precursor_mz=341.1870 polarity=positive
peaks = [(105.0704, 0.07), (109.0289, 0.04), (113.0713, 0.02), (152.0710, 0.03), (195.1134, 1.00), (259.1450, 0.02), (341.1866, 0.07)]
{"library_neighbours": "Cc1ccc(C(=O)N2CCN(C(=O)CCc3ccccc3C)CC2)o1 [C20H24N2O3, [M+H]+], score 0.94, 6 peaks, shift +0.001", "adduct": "[M+H]+", "neutral_mass": "340.1787", "formula": "C20H24N2O3", "fragments": "195.1134 C10H15N2O2+, 152.0710 C8H10NO2+, 109.0289 C6H5O2+, 105.0704 C8H9+", "smiles": "Cc1ccc(C(=O)N2CCN(C(=O)CC(C)c3ccccc3)CC2)o1", "name": "1-[4-(5-methylfuran-2-carbonyl)piperazin-1-yl]-3-phenylbutan-1-one", "instrument": "Bruker timsTOF Pro 2", "collision_energy": "20 eV", "ccs": "182.8"}
